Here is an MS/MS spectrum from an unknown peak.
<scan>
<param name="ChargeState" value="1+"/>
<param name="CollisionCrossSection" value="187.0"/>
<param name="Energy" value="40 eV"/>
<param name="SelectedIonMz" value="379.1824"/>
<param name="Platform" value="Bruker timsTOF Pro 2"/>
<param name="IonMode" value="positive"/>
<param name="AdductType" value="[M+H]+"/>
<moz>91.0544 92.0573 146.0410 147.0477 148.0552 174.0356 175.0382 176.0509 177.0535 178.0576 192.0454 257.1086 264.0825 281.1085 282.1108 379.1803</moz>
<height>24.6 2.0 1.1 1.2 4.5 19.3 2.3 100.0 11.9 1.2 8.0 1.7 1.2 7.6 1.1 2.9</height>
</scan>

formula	C23H23FN2O2
smiles	n1ccc2c(F)ccc(C(=O)N(Cc3ccccc3)C(CO)C3CCC3)c2c1
